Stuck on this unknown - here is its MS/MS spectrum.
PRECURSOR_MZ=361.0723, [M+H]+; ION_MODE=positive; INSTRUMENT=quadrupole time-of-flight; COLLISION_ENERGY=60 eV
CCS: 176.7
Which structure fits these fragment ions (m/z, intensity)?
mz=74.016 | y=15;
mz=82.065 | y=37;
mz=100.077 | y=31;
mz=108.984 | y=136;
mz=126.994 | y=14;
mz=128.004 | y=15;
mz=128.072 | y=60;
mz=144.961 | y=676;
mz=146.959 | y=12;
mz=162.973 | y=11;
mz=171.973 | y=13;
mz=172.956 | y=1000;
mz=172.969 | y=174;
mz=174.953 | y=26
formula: C15H18Cl2N2O4
smiles: C1(CN(C)CC(=O)O)CN(C(=O)c2cc(Cl)ccc2Cl)CCO1
